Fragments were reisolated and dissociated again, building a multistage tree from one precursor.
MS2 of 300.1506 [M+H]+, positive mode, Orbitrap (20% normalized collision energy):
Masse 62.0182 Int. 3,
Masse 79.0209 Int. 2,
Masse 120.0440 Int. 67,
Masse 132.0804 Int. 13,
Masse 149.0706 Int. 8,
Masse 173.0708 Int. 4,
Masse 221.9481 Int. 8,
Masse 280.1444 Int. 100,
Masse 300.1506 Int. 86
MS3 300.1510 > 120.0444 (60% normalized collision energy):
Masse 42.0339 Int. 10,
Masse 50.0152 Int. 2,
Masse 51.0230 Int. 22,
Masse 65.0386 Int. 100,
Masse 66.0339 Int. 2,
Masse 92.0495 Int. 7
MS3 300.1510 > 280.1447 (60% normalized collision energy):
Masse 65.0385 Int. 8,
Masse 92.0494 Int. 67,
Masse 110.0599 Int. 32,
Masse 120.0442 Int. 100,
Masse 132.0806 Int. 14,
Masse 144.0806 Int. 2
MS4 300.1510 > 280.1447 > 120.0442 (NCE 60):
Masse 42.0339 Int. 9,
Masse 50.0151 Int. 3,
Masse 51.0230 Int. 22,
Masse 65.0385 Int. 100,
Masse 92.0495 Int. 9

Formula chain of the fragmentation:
C17H19FN3O+ -(C10H13FN2)-> C7H6NO+
C17H19FN3O+ -(FH)-> C17H18N3O+ -(C10H12N2)-> C7H6NO+
1. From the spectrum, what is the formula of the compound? C17H18FN3O
2. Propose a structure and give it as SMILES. Cc1ccc(C(=O)N2CCC(F)(c3cccnc3)CC2)cn1
